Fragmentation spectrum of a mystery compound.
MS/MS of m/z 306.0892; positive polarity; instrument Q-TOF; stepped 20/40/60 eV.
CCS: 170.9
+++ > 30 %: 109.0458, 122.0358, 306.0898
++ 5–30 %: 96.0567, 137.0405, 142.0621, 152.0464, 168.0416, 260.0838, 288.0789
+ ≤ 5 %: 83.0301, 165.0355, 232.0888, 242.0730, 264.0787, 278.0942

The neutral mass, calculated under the [M+H]+ assumption, is 306.0892 - 1.0073 = 305.0819 Da.
Mass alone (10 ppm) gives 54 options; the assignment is C14H12FN3O4, error +2.4 ppm, RDBE 10.
Subformula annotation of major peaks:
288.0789 C14H11FN3O3+, loss of water (H2O)
278.0942 C13H13FN3O3+, loss of carbon monoxide (CO)
260.0838 C13H11FN3O2+, loss of formic acid (or H2O + CO) (CH2O2)
165.0355 C9H6FO2+, loss of C5H7N3O2
137.0405 C8H6FO+, loss of C6H7N3O3
109.0458 C7H6F+, loss of C7H7N3O4; fluorobenzyl
83.0301 C5H4F+, loss of C9H9N3O4
Substructure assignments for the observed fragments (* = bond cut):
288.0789 *C(=O)Cn1ccc(NC(=O)C2Cc3cccc(F)c3O2)n1
260.0838 *Cn1ccc(NC(=O)C2Cc3cccc(F)c3O2)n1
165.0355 *C(=O)C1Cc2cccc(F)c2O1
137.0405 *C1Cc2cccc(F)c2O1
Formula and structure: C14H12FN3O4; O=C(O)Cn1ccc(NC(=O)C2Cc3cccc(F)c3O2)n1
